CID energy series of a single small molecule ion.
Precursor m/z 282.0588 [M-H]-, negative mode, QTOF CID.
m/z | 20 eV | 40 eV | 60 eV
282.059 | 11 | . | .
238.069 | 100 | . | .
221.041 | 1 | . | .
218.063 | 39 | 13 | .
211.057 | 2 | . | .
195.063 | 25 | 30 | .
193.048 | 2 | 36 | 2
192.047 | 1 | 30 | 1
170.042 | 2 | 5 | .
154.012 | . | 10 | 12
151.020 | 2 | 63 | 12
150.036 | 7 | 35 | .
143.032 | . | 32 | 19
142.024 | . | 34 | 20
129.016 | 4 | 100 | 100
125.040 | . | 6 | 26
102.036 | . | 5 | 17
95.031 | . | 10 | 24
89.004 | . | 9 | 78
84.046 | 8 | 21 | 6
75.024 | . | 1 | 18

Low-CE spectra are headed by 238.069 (C12H10F2NO2-); high-CE spectra are headed by 129.016 (C6H3F2O-).
- Top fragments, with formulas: 238.069 C12H10F2NO2-; 218.063 C12H9FNO2-; 193.048 C11H7F2O-; 154.012 C7H2F2NO-; 150.036 C8H5FNO-; 143.032 C7H5F2O-; 142.024 C7H4F2O-; 129.016 C6H3F2O-
- Which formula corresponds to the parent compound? C13H11F2NO4
- Predicted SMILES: Fc1cc(F)cc2c1C(NC(=O)C1(C(=O)O)CC1)CO2
